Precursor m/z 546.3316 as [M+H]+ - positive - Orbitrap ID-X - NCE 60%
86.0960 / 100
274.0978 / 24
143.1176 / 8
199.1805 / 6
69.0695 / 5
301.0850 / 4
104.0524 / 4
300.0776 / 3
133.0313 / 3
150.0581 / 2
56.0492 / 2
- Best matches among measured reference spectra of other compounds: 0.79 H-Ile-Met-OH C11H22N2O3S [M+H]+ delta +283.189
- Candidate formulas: C25H47N5O6S (-0.7 ppm), C26H40FN9O3 (+0.9 ppm), C26H54ClFNO3PS (+1.6 ppm), C32H46F2NO2P (+1.7 ppm), C26H48FN5O2S2 (+1.8 ppm); 84 CHNOPSFCl formulas within 5 ppm
- Predicted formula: C25H47N5O6S
